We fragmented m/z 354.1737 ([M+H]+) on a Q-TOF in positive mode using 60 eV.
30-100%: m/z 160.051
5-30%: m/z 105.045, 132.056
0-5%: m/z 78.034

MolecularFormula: C19H20FN5O
Proposed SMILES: Cc1ccn2ncc(C(=O)N3CCC(Nc4ccccc4F)CC3)c2n1
